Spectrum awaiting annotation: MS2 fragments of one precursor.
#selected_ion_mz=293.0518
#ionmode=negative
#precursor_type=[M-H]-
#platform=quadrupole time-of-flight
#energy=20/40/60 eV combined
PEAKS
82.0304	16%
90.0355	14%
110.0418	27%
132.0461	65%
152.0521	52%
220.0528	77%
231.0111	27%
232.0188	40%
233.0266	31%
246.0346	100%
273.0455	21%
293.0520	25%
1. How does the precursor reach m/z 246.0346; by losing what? CH2FN
2. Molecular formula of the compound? C12H11FN4O2S
3. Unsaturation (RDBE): 9
4. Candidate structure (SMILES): Fc1ccc(NC(C)=O)cc1C(=O)Nc1nnc(C)s1
5. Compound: 5-acetamido-2-fluoro-N-(5-methyl-1,3,4-thiadiazol-2-yl)benzamide
